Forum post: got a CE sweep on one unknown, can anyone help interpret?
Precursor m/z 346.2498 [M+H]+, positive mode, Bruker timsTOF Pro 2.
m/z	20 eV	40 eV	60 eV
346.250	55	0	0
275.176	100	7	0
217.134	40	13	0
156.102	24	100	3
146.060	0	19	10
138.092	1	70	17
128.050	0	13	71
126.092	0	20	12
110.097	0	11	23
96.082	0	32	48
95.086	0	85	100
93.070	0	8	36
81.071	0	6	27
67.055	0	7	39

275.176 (C16H23N2O2+) rules the low-energy spectrum, and 95.086 (C7H11+) rules the high-energy one.
fragments	275.176 C16H23N2O2+, 217.134 C13H17N2O+, 156.102 C8H14NO2+, 146.060 C9H8NO+, 138.092 C8H12NO+, 128.050 C9H6N+, 126.092 C7H12NO+, 110.097 C7H12N+
formula	C20H31N3O2
smiles	C1CN(C(=O)NCC(c2ccccc2)N2CCCC2)CCC1CCO
